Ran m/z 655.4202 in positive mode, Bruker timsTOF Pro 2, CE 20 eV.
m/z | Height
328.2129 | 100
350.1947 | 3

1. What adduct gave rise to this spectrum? [2M+H]+
2. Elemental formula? C18H25N5O
3. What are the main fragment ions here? 328.2129 C18H26N5O+
4. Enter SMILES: Cc1cc(C)cc(C(C)NC(=O)NCc2nnc3n2CCCC3)c1
